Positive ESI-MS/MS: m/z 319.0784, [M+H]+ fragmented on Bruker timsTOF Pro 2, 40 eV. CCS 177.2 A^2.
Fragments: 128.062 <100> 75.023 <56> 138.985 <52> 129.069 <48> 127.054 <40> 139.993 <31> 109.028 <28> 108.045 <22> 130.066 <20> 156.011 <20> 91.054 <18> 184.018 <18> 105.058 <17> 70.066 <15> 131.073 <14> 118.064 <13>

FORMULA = C12H18N2O4S2
SMILES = CN(C)S(=O)(=O)c1ccc(S(=O)(=O)NCC2CC2)cc1
NAME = N4-(cyclopropylmethyl)-N1,N1-dimethylbenzene-1,4-disulfonamide
